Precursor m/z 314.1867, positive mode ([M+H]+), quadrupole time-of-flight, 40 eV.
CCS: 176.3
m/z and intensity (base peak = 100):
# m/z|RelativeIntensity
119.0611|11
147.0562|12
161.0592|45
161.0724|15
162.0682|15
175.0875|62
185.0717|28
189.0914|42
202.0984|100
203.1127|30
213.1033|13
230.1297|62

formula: C18H23N3O2
smiles: CCn1c(=O)c(N2CC(C)OC(C3CC3)C2)nc2ccccc21
